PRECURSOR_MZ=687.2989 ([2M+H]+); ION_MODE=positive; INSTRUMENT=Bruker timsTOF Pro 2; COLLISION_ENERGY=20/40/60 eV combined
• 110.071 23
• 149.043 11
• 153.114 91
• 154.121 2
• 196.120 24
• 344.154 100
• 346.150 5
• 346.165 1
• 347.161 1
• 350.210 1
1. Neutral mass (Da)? 343.1467
2. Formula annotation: C17H21N5OS
3. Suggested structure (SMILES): CN(Cc1nnc2n1CCC2)C(=O)NC1CCSc2ccccc21
